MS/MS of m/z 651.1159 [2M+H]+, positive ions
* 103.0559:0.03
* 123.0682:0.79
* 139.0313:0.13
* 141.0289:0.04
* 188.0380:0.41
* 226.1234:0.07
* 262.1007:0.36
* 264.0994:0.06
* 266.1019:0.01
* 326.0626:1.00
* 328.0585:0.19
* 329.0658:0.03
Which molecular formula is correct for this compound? C15H16ClNO3S
Which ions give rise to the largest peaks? 188.0380 C7H10NO3S+, 139.0313 C8H8Cl+
In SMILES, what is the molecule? CC(c1ccc(Cl)cc1)S(=O)(=O)Cc1ccn(C)c(=O)c1
What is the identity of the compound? 4-{[1-(4-chlorophenyl)ethanesulfonyl]methyl}-1-methyl-1,2-dihydropyridin-2-one
Instrument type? Bruker timsTOF Pro 2
Collision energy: 40 eV
Collision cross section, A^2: 235.9
